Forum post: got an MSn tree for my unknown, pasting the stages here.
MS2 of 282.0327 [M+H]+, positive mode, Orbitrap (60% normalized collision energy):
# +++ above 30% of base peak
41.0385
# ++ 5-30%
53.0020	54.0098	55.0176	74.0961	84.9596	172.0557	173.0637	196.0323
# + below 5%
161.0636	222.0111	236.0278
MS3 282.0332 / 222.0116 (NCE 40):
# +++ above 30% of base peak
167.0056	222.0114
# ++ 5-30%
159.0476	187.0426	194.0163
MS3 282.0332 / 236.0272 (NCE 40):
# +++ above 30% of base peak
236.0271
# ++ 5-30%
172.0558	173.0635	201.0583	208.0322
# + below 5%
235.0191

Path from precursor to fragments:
C13H10ClFNO3+, minus C2H4O2 gives C11H6ClFNO+
C13H10ClFNO3+, minus CH2O2 gives C12H8ClFNO+
Formula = C13H9ClFNO3
Smiles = O=C(O)c1cn(C2CC2)c2cc(Cl)c(F)cc2c1=O
